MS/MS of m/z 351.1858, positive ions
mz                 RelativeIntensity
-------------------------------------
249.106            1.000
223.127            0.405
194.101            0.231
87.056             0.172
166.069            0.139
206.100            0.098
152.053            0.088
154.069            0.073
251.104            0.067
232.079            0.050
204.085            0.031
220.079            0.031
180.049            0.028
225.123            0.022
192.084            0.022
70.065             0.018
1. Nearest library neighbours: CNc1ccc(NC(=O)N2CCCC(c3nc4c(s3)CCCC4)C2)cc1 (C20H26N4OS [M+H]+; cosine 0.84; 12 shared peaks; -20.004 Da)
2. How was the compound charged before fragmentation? [M+H]+
3. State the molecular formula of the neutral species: C17H26N4O2S
4. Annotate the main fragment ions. 249.106 C13H17N2OS+, 223.127 C12H19N2S+, 206.100 C12H16NS+, 194.101 C11H16NS+, 166.069 C9H12NS+, 154.069 C8H12NS+, 152.053 C8H10NS+, 87.056 C3H7N2O+
5. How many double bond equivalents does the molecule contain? 7
6. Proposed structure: CC(=O)NCCNC(=O)N1CCCC(c2nc3c(s2)CCCC3)C1
7. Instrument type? Bruker timsTOF Pro 2
8. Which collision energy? 40 eV
9. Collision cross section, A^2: 179.0
